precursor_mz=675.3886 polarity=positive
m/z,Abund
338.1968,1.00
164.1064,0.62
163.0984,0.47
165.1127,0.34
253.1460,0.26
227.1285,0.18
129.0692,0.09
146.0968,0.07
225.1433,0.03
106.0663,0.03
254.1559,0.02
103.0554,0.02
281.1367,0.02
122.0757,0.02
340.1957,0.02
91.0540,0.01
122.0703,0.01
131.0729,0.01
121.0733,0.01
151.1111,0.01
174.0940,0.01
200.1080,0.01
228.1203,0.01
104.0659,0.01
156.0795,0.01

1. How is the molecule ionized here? [2M+H]+
2. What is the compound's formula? C19H23N5O
3. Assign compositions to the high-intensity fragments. 338.1968 C19H24N5O+, 165.1127 C8H13N4+, 163.0984 C8H11N4+
4. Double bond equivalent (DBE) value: 11
5. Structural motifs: amide, tertiary amine, benzene ring
6. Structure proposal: O=C(NC1CC1)C(c1ccccc1)N1CCn2c(nnc2C2CC2)C1
7. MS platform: Bruker timsTOF Pro 2
8. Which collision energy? 60 eV
9. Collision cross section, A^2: 259.8
